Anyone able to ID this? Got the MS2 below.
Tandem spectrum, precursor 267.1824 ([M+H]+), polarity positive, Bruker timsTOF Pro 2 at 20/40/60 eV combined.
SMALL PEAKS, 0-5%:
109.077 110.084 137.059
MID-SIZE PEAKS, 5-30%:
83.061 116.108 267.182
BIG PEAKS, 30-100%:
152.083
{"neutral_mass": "266.1743", "formula": "C13H22N4O2", "rdbe": "5", "smiles": "Cc1nn(C)c(C)c1NC(=O)N1CCCOC(C)C1"}
